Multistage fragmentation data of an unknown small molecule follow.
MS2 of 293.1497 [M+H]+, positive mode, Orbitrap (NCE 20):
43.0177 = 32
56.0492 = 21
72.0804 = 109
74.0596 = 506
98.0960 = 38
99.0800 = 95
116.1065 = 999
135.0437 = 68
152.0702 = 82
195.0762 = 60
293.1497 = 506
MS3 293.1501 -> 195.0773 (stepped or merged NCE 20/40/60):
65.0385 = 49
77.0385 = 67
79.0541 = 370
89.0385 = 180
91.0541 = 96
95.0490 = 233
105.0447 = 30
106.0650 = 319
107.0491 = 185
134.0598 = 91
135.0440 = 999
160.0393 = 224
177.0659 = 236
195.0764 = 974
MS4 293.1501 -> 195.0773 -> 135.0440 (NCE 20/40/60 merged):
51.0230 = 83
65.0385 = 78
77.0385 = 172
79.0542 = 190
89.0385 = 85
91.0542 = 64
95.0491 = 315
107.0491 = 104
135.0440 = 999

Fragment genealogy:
C15H21N2O4+ -(C6H10O)-> C9H11N2O3+ -(CH4N2O)-> C8H7O2+
{"formula": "C15H20N2O4", "smiles": "CC1CC(NC(=O)NCc2cccc(C(=O)O)c2)C(C)O1"}
